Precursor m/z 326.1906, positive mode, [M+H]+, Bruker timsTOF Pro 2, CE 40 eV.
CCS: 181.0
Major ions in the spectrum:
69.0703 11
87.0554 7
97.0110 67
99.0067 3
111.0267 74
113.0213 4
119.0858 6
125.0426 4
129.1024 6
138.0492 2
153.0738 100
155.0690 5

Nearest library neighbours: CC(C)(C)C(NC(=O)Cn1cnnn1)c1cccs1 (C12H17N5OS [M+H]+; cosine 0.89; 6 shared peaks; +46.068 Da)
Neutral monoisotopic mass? 325.1824
Candidate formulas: C21H24FNO (-2.7 ppm), C16H27N3O2S (+2.8 ppm), C13H25F2N3O4 (+6.2 ppm), C11H25F2N7S (-8.3 ppm), C15H26F3NO3 (-9.7 ppm); 26 CHNOPSFCl formulas within 10 ppm
Formula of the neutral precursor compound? C16H27N3O2S
Moieties: amide; tertiary amine; thiophene
Library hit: 2-[(carbamoylmethyl)(propan-2-yl)amino]-N-[2,2-dimethyl-1-(thiophen-2-yl)propyl]acetamide
Any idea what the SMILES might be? CC(C)N(CC(N)=O)CC(=O)NC(c1cccs1)C(C)(C)C
